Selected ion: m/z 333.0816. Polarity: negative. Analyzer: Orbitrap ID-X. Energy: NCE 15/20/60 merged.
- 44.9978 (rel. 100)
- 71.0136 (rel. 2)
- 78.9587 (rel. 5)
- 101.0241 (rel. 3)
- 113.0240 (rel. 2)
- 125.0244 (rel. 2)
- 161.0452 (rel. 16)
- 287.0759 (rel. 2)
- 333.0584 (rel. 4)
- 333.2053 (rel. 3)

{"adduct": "[M+HCOO]-", "formula": "C12H16O8", "diagnostic_ions": "113.0240 = hexuronic-acid or hexose ring fragment", "class": "Carbohydrates and carbohydrate conjugates", "name": "Dianthoside", "smiles": "Cc1occc(=O)c1OC1OC(CO)C(O)C(O)C1O"}
